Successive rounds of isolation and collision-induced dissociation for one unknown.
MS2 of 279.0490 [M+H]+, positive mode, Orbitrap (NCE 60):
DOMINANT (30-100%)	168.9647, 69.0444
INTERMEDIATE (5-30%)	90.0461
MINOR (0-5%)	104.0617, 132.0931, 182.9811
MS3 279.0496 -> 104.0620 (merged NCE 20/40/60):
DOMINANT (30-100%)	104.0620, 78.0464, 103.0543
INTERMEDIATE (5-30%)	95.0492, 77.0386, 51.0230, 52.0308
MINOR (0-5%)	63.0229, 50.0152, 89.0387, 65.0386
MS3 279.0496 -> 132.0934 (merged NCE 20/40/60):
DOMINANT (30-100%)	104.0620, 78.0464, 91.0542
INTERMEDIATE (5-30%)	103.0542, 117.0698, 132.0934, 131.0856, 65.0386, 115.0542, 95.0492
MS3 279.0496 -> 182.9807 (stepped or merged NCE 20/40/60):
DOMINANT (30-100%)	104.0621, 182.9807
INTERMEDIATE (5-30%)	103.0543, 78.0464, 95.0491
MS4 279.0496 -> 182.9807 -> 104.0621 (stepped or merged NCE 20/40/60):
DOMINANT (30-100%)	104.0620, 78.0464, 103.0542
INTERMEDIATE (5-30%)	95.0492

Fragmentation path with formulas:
C13H16BrN2+ -(C5H8BrN2)-> C8H8+
C13H16BrN2+ -(C3H4BrN2)-> C10H12+
C13H16BrN2+ -(C5H8N2)-> C8H8Br+ -(Br)-> C8H8+
Formula	C13H15BrN2
Smiles	Brc1ccc(CCCCn2ccnc2)cc1
Name	Heme Oxygenase-1-IN-1
